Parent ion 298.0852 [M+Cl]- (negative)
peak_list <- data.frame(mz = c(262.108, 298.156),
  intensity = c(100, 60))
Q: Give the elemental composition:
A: C14H17NO4
Q: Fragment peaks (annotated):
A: 262.108 C14H16NO4-
Q: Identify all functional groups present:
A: carboxylic acid, amide, benzene ring
Q: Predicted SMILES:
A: Cc1cc(NC(=O)C2CCOCC2)ccc1C(=O)O
Q: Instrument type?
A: Orbitrap ID-X
Q: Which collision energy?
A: 15% (normalized)
